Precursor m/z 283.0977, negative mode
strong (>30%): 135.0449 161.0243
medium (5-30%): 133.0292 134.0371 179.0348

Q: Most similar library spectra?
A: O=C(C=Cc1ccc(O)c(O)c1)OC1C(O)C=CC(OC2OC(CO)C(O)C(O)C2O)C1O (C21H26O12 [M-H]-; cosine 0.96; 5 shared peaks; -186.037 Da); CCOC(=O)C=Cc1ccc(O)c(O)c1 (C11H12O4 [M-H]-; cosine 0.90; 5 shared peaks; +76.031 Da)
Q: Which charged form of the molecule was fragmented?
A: [M-H]-
Q: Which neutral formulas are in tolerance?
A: C8H18FN4O4P (0.0 ppm), C17H16O4 (+0.4 ppm), C12H19F3O2S (-2.8 ppm); 17 CHNOPSFCl formulas within 5 ppm
Q: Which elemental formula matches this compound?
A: C17H16O4
Q: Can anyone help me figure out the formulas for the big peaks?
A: 179.0348 C9H7O4-, 161.0243 C9H5O3-, 135.0449 C8H7O2-, 134.0371 C8H6O2-, 133.0292 C8H5O2-
Q: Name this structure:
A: Caffeic acid phenethyl ester
Q: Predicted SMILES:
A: O=C(C=Cc1ccc(O)c(O)c1)OCCc1ccccc1
Q: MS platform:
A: Orbitrap ID-X
Q: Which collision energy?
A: NCE 45
